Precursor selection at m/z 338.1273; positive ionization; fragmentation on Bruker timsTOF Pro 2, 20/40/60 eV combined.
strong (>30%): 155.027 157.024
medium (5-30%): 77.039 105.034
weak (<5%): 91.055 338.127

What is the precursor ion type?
[M+H]+
Possible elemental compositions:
C16H20ClN3O3 (+2.1 ppm), C8H18F3N5O6 (-2.7 ppm), C10H20F4N3O3P (+6.5 ppm); 62 CHNOPSFCl formulas within 10 ppm
State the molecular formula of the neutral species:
C16H20ClN3O3
What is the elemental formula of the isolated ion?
C16H21ClN3O3+
Annotate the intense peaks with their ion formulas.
155.027 C8H8ClO+, 105.034 C7H5O+, 77.039 C6H5+
Common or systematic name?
(3S,4S)-N-[(3-chloro-4-methoxyphenyl)methyl]-4-[(1-methyl-1H-pyrazol-4-yl)oxy]oxolan-3-amine
Resolved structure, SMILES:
COc1ccc(CNC2COCC2Oc2cnn(C)c2)cc1Cl
